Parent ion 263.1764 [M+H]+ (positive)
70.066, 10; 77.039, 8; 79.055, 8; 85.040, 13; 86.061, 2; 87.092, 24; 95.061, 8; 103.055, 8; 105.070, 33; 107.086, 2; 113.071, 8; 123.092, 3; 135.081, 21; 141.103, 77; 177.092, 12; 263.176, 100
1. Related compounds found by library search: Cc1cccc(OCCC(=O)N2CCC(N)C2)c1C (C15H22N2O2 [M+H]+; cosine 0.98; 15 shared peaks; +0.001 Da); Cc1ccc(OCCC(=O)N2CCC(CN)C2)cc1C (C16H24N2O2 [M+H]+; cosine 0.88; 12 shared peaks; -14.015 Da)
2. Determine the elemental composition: C15H22N2O2
3. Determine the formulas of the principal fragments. 177.092 C11H13O2+; 141.103 C7H13N2O+; 135.081 C9H11O+; 113.071 C5H9N2O+; 105.070 C8H9+; 87.092 C4H11N2+; 85.040 C3H5N2O+; 70.066 C4H8N+
4. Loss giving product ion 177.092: C4H10N2
5. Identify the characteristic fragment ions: 77.039 = phenyl; 70.066 = pyrrolinium (proline/pyrrolidine immonium)
6. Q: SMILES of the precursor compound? NC1CCN(C(=O)CCOc2ccc(C)cc2C)C1
7. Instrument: Bruker timsTOF Pro 2
8. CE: 20/40/60 eV combined
